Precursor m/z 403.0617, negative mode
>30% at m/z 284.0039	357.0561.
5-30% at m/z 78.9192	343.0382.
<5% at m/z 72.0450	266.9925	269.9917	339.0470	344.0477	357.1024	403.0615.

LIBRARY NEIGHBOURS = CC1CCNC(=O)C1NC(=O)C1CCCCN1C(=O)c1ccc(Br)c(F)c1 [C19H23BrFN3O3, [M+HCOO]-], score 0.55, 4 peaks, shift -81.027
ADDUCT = [M+HCOO]-
NEUTRAL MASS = 358.0641
FORMULA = C13H19BrN4O3
NEUTRAL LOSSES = CH2O2 (formic acid from the adduct) to 357.0561
GROUPS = amide; alcohol; methoxy; piperidine; pyrimidine; aryl bromide
SMILES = CNC(=O)CC1(O)CCCN(c2ncc(Br)c(OC)n2)C1
INSTRUMENT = Bruker timsTOF Pro 2
COLLISION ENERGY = stepped 20/40/60 eV
CCS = 183.1
